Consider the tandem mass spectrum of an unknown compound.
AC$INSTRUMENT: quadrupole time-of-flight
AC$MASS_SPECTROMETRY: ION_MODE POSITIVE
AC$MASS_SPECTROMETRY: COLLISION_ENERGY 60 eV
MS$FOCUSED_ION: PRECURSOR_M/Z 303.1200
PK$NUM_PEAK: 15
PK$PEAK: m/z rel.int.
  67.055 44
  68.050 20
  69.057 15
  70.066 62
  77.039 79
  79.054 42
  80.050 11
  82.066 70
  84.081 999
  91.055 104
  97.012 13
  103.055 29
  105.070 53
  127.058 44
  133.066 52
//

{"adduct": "[M+H]+", "neutral_mass": "302.1123", "precursor_ion": "C13H23N2O2S2+", "fragments": "127.058 C7H11S+; 84.081 C5H10N+; 82.066 C5H8N+; 70.066 C4H8N+; 67.055 C5H7+", "diagnostic_ions": "84.081 = tetrahydropyridinium (piperidine type)", "formula": "C13H22N2O2S2", "rdbe": "4", "groups": "secondary amine; sulfonamide; piperidine; thiophene", "smiles": "CC(C)(C)c1ccc(S(=O)(=O)NC2CCCNC2)s1"}
